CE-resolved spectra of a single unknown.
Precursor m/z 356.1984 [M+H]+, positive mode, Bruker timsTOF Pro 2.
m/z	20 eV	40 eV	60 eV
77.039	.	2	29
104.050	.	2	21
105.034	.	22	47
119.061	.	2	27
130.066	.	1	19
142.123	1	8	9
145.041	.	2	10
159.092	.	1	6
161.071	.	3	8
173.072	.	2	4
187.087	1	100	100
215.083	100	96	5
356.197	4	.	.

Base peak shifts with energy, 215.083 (C12H11N2O2+) first, then 187.087 (C11H11N2O+) at the top of the ramp.
FRAGMENTS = 215.083 C12H11N2O2+, 187.087 C11H11N2O+, 119.061 C7H7N2+, 105.034 C7H5O+, 104.050 C7H6N+, 77.039 C6H5+
FORMULA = C20H25N3O3
NAME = 1-(octahydro-2H-1,4-benzoxazin-4-yl)-4-(5-phenyl-1,3,4-oxadiazol-2-yl)butan-1-one
SMILES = c1(-c2nnc(CCCC(=O)N3CCOC4CCCCC43)o2)ccccc1
